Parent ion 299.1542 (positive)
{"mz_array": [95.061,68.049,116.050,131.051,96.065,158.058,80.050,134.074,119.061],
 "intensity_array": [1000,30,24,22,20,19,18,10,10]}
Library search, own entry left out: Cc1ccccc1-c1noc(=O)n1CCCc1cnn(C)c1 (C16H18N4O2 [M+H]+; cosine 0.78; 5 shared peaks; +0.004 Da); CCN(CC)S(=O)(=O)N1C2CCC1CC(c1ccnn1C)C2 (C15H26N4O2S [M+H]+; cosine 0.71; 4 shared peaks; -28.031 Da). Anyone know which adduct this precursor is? [M+H-CH3OH]+. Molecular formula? C14H26N4O3S. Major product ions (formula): 95.061 C5H7N2+. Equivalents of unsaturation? 4. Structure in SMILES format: COC(C)CS(=O)(=O)N1CCCN(Cc2cnn(C)c2)CC1. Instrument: Bruker timsTOF Pro 2. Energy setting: 60 eV. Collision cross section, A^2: 166.7.
